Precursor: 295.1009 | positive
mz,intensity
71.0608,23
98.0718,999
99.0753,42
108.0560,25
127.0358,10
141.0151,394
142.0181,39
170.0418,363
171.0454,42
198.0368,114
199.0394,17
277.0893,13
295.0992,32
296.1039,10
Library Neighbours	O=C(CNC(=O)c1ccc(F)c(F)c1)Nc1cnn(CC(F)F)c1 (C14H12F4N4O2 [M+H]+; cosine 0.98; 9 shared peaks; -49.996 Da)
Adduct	[M+H]+
Candidate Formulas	C13H12F2N4O2 (+2.7 ppm), C8H13ClF2N8 (+5.6 ppm), C16H19FS2 (+8.2 ppm), C8H15FN6O3S (+8.8 ppm); 38 CHNOPSFCl formulas within 10 ppm
Formula	C13H12F2N4O2
Smiles	c1c(F)cc(F)cc1C(=O)NCC(=O)Nc1cnn(C)c1
Instrument	Bruker timsTOF Pro 2
Collision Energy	20 eV
Ccs	173.5
